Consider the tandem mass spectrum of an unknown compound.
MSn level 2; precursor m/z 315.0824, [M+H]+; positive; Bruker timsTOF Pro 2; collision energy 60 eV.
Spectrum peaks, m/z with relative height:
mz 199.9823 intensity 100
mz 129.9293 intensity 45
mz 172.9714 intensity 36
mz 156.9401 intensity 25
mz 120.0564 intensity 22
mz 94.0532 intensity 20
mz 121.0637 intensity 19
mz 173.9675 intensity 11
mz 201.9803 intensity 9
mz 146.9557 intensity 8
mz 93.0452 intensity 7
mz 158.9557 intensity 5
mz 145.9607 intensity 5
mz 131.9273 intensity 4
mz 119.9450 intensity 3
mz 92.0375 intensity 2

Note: [M+H]+ assumed; M = 315.0824 - 1.0073 = 314.0751 Da.
The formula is C12H19BrN4O (+2.9 ppm, RDBE 5).
Explained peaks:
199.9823 C6H7BrN3+, loss of C6H13NO
173.9675 C4H5BrN3+, loss of C8H15NO
158.9557 C4H4BrN2+, loss of C8H16N2O
156.9401 C4H2BrN2+, loss of C8H18N2O
120.0564 C6H6N3+, loss of C6H14BrNO
93.0452 C5H5N2+, loss of C7H15BrN2O
Result: 5-bromo-N-{2-[cyclopropyl(2-methoxyethyl)amino]ethyl}pyrimidin-4-amine | C12H19BrN4O | n1cnc(NCCN(CCOC)C2CC2)c(Br)c1
